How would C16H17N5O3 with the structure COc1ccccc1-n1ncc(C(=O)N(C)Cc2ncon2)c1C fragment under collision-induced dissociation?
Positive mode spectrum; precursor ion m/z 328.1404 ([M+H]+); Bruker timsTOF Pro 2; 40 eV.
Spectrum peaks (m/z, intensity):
m/z 144.0683 = 3; 146.0606 = 2; 148.0764 = 9; 172.0640 = 15; 174.0794 = 3; 183.0556 = 5; 187.0872 = 4; 189.1027 = 6; 200.0587 = 42; 215.0822 = 100
